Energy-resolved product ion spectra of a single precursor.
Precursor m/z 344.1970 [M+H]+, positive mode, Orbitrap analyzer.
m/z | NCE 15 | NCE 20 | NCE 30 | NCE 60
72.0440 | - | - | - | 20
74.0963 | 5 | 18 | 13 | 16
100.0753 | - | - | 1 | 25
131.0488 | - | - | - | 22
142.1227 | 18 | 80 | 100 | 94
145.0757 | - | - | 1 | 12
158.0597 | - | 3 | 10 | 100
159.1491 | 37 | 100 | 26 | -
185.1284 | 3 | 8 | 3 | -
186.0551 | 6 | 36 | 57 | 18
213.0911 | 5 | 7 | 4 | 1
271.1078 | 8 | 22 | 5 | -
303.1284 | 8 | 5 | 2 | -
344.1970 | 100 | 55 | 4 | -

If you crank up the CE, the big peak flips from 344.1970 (C19H26N3O3+) to 158.0597 (C10H8NO+).
{"fragments": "271.1078 C15H15N2O3+; 186.0551 C11H8NO2+; 159.1491 C8H19N2O+; 158.0597 C10H8NO+; 145.0757 C9H9N2+; 142.1227 C8H16NO+; 100.0753 C5H10NO+; 74.0963 C4H12N+", "formula": "C19H25N3O3", "smiles": "CCN(CC)C(=O)CCCNC(=O)Cc1cc2ccccc2c(=O)[nH]1"}
